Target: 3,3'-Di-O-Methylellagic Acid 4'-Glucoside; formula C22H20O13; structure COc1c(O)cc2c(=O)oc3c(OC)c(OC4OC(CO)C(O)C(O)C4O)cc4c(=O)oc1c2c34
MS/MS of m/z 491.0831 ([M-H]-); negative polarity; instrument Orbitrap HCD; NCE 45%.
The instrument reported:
**DOMINANT [over 30%]** 312.9973
**INTERMEDIATE [5 to 30%]** 297.9740	328.0206
**MINOR [up to 5%]** 285.0027
